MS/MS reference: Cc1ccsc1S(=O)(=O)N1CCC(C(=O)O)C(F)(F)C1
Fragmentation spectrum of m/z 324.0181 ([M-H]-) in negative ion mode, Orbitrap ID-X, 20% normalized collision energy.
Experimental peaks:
324.018: 4, 260.021: 29, 160.973: 100, 97.011: 7, 62.988: 5
